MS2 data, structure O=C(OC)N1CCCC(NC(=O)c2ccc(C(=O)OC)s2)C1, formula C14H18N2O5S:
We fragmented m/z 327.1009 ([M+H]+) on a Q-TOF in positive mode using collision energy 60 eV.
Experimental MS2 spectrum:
68.9795:2 85.0109:3[C4H5S+] 97.9823:18[C4H2OS+] 109.9822:2[C5H2OS+] 110.9901:12[C5H3OS+] 113.0056:4[C5H5OS+] 125.9778:3[C5H2O2S+] 141.0009:17[C6H5O2S+] 155.0163:3 168.0116:6[C7H6NO2S+] 168.9961:100[C7H5O3S+] 170.9931:6
